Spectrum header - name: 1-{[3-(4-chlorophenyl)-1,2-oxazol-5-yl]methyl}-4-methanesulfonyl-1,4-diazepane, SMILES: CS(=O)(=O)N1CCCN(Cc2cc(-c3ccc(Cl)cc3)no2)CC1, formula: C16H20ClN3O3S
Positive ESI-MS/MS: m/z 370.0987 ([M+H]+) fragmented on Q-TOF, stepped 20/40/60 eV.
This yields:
│ mass │ relative abundance │ ion │
│ 70.065 │ 0.04 │ C4H8N+ │
│ 82.065 │ 0.14 │ C5H8N+ │
│ 83.073 │ 0.04 │ C5H9N+ │
│ 85.089 │ 0.03 │ C5H11N+ │
│ 97.076 │ 0.04 │ C5H9N2+ │
│ 111.000 │ 0.03 │ C6H4Cl+ │
│ 111.092 │ 0.21 │ C6H11N2+ │
│ 112.100 │ 0.24 │ C6H12N2+ │
│ 138.011 │ 0.03 │  │
│ 148.043 │ 0.17 │ C5H10NO2S+ │
│ 164.026 │ 0.04 │ C9H7ClN+ │
│ 191.085 │ 1.00 │  │
│ 192.021 │ 0.11 │ C10H7ClNO+ │
│ 370.100 │ 0.70 │ C16H21ClN3O3S+ │
Ion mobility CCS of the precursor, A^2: 189.6
